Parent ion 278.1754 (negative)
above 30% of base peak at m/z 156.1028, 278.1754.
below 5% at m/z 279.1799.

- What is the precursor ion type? [M-H]-
- Monoisotopic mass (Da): 279.1834
- Elemental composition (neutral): C16H25NO3
- Can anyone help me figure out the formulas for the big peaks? 156.1028 C8H14NO2-
- Anyone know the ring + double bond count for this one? 5
- Which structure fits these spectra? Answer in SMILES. O=C(O)CCC1CCCN(C(=O)CC2=CCCCC2)C1
- MS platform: Bruker timsTOF Pro 2
- CE: 20 eV
- Collision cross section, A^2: 179.3
